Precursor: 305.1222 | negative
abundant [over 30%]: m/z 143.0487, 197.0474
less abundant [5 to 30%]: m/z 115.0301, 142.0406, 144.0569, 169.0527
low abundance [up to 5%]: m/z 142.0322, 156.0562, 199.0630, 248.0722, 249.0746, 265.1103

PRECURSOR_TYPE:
[M-H]-
Deduce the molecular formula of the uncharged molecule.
C15H16F2N4O
Candidate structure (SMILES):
CC1CN(C(=O)c2cccc(-c3ncn[nH]3)c2)CCC1(F)F
MS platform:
Bruker timsTOF Pro 2
Energy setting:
60 eV
CCS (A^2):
234.9
